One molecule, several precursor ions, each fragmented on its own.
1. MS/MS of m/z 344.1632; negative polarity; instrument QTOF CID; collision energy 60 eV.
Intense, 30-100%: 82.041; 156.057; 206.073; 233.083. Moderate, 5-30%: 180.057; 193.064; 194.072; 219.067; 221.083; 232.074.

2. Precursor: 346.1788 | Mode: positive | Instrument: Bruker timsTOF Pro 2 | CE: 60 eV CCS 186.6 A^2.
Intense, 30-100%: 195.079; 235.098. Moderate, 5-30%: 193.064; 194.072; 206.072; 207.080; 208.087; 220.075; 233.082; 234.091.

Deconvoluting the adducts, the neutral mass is 345.1705 from 344.1632 as [M-H]-; 345.1715 from 346.1788 as [M+H]+.
Formula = C19H19N7
Fragments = from the [M-H]- precursor, 233.083 C14H9N4-, 221.083 C13H9N4-, 206.073 C13H8N3-, 193.064 C12H7N3-, 82.041 C3H4N3-
Smiles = CCn1cnnc1CCNc1cc(C)c(C#N)c2nc3ccccc3n12
